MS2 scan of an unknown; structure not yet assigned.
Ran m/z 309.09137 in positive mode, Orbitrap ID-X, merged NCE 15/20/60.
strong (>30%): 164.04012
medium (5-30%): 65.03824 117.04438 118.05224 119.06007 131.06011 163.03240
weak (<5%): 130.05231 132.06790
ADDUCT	[M+H]+
FORMULA	C15H12N6S
SMILES	n1nnc(Sc2nc3ccccc3n2C)n1-c1ccccc1
